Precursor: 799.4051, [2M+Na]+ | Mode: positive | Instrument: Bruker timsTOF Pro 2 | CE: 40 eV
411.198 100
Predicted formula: C21H26F2N4O
